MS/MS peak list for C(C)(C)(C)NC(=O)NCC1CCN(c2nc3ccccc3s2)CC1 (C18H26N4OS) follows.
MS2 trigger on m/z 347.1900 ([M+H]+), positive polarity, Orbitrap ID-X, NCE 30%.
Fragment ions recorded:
| m/z | rel. int. |
|---|---|
| 231.0953 | 23 |
| 248.1218 | 61 |
| 274.1012 | 100 |
| 291.1277 | 39 |
| 347.1899 | 39 |
